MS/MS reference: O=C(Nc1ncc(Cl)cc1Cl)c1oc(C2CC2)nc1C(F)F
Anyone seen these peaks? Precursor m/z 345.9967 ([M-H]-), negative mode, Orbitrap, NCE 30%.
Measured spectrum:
70.993[8],90.034[2] [C6H4N-],91.000[3],118.029[4] [C7H4NO-],138.035[64],158.042[100],186.946[55] [C6HCl2N2O-],202.031[4],345.996[6] [C13H8Cl2F2N3O2-]
